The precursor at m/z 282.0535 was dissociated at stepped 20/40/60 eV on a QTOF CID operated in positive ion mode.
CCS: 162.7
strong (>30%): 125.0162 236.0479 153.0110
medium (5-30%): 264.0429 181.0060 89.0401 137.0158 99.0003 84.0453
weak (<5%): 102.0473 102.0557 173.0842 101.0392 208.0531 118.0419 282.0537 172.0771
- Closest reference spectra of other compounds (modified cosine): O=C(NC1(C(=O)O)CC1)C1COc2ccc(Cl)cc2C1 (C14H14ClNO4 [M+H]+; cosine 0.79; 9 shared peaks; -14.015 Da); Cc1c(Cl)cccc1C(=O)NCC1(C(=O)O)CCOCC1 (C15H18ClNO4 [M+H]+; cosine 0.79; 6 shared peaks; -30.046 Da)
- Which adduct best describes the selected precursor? [M+H]+
- Determine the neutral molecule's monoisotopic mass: 281.0455
- Possible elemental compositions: C10H13ClFNO5 (-1.4 ppm), C9H13F2N3OS2 (-2.1 ppm), C13H12ClNO4 (+2.6 ppm); 45 CHNOPSFCl formulas within 10 ppm
- Molecular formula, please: C13H12ClNO4
- Assign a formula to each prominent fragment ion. 264.0429 C13H11ClNO3+; 236.0479 C12H11ClNO2+; 181.0060 C9H6ClO2+; 153.0110 C8H6ClO+; 125.0162 C7H6Cl+
- Informative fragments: 125.0162 = chlorobenzyl
- What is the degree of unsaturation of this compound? 8
- Substructures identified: carboxylic acid; amide; benzene ring; aryl chloride
- Translate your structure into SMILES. O=C(NC1(C(=O)O)CC1)C1Cc2cc(Cl)ccc2O1
